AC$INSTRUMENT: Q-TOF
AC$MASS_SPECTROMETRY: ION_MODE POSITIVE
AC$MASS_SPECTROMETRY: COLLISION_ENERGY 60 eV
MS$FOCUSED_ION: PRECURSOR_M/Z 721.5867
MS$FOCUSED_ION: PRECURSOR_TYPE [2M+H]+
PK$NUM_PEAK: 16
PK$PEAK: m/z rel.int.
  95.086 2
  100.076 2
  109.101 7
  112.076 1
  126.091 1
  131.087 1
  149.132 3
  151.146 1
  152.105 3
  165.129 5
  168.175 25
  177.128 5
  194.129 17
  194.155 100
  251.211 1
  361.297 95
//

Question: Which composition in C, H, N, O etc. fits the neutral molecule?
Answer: C21H36N4O
Question: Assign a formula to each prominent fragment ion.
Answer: 361.297 C21H37N4O+; 194.155 C12H20NO+; 168.175 C11H22N+
Question: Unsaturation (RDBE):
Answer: 6
Question: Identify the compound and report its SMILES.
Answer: Cc1nn(C)c(C)c1CCCNC(=O)N1CCCC2(CCCCC2)CC1
